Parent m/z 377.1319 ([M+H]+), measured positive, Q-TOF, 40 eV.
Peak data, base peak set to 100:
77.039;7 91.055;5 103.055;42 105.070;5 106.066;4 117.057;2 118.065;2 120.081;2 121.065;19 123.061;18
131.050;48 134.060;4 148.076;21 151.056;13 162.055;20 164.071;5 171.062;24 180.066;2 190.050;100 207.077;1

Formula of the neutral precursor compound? C19H18F2N2O4. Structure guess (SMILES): CC(NC(=O)c1cccc(N2CCOC2=O)c1)c1ccccc1OC(F)F.
